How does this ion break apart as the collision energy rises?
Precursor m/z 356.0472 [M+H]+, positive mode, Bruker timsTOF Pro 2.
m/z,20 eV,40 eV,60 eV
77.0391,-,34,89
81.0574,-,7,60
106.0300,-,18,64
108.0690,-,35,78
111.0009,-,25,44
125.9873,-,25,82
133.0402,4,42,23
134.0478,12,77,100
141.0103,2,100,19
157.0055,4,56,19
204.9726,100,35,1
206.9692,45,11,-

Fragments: 204.9726 C7H6ClO3S+, 141.0103 C7H6ClO+, 133.0402 C7H5N2O+, 108.0690 C6H8N2+, 77.0391 C6H5+
Formula: C14H14ClN3O4S
Smiles: COc1ccc(S(=O)(=O)Nc2cccc(NC(N)=O)c2)cc1Cl
